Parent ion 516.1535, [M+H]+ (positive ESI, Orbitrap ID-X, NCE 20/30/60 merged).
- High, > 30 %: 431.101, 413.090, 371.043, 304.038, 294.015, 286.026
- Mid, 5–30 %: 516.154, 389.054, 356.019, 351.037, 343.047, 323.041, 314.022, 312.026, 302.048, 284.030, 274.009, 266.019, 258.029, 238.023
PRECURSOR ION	C21H25F3N5O5S+
FORMULA	C21H24F3N5O5S
SMILES	Cc1[nH]nc(C(F)(F)F)c1Cc1sc2c(c1C(=O)N1CC(C)(O)CO1)c(=O)n(C)c(=O)n2C(C)C
